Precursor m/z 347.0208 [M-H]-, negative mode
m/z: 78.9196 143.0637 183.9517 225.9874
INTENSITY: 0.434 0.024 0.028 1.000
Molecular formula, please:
C13H15BrF2N2O2
Fragmentation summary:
225.9874 C9H9BrNO-, 78.9196 Br-
Motif-indicating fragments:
78.9196 = bromide
Structure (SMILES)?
CC(F)(F)CNC(=O)N1CCOc2cc(Br)ccc2C1
MS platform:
Bruker timsTOF Pro 2
Collision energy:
20/40/60 eV combined
Collision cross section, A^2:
165.4
